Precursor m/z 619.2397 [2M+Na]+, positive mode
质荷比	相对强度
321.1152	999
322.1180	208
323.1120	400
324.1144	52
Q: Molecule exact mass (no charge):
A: 298.1248
Q: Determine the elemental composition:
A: C15H20ClFN2O
Q: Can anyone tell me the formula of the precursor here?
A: C30H40Cl2F2N4NaO2+
Q: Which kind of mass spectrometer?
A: Bruker timsTOF Pro 2
Q: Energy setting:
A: 20/40/60 eV combined
Q: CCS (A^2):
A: 249.2
